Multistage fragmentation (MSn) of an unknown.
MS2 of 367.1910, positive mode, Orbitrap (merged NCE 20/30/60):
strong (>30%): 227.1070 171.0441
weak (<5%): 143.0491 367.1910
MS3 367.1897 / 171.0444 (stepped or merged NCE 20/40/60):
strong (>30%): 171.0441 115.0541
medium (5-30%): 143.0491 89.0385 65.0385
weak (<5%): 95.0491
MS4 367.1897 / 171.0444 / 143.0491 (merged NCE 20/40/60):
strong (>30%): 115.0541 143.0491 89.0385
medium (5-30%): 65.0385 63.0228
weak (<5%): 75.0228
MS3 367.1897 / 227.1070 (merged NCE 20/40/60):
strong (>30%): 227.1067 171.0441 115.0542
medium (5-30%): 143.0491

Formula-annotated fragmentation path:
C23H27O4+, minus C12H20O2 gives C11H7O2+, minus CO gives C10H7O+
C23H27O4+, minus C8H12O2 gives C15H15O2+
{"adduct": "[M+H]+", "formula": "C23H26O4", "smiles": "CC1(C)CC(=O)C(C2C3=C(CC(C)(C)CC3=O)Oc3ccccc32)C(=O)C1"}
